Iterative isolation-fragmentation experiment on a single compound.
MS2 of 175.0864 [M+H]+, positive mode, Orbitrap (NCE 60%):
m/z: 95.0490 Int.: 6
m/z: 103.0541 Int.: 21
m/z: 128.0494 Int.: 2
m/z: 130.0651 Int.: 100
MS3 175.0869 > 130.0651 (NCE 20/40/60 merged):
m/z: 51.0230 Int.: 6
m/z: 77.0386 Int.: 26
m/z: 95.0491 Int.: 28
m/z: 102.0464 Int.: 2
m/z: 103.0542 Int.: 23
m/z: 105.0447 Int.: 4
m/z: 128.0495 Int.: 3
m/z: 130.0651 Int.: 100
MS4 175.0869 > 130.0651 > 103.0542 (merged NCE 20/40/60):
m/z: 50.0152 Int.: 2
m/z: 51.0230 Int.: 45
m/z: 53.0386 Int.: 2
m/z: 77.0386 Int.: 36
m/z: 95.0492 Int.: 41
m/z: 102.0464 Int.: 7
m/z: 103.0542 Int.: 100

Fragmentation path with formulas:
C10H11N2O+ -(CH3NO)-> C9H8N+ -(CHN)-> C8H7+
Proposed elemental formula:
C10H10N2O
Proposed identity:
indole-3-acetamide
SMILES:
NC(=O)Cc1c[nH]c2ccccc12
Where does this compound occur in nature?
Pseudomonas savastanoi, Arabidopsis thaliana
